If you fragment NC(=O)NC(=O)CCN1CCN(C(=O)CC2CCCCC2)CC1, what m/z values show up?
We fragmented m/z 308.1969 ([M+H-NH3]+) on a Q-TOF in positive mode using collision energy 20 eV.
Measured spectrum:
# high
184.109 [C8H14N3O2+], 308.197 [C16H26N3O3+]
# mid
97.101 [C7H13+], 99.092 [C5H11N2+], 125.096 [C8H13O+], 223.181 [C13H23N2O+]
CCS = 183.0
